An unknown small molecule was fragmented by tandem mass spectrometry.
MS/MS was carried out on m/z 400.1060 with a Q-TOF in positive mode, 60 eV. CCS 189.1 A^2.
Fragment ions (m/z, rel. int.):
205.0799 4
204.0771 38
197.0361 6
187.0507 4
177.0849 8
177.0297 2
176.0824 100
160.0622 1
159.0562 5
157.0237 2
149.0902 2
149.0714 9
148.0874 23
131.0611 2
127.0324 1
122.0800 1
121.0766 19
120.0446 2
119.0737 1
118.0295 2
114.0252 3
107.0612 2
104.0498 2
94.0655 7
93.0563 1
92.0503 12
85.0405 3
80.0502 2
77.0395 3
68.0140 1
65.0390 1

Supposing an [M+H]+ ion, M works out to 400.1060 - 1.0073 = 399.0987 Da.
Formula: C16H16F3N5O2S, +2.6 ppm, RDBE 10 (one of 179 candidates at 10 ppm).
The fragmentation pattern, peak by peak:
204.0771 C10H10N3O2+, loss of C6H7F3N2S
197.0361 C6H8F3N2S+, loss of C10H9N3O2
176.0824 C9H10N3O+, loss of C7H7F3N2OS
148.0874 C8H10N3+, loss of C8H7F3N2O2S
Hence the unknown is Cc1csc(N(CC(F)(F)F)C(=O)Cc2c(C)nc3cc(=O)[nH]n3c2C)n1, corresponding to C16H16F3N5O2S.
